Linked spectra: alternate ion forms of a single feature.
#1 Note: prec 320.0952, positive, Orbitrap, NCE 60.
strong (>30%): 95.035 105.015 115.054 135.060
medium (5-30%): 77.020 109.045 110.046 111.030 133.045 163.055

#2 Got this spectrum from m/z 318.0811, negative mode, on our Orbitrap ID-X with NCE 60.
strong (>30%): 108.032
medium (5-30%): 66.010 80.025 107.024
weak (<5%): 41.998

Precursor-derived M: 319.0879 from 320.0952 as [M+H]+; 319.0884 from 318.0811 as [M-H]-.
Formula: C14H11F2N5O2
Fragments: from the [M+H]+ precursor, 135.060 C9H8F+; 133.045 C9H6F+; 115.054 C9H7+; 109.045 C7H6F+; 105.015 C4H3F2O+
Smiles: n1cn[nH]c1-c1noc(C2Cc3ccccc3OC2C(F)F)n1
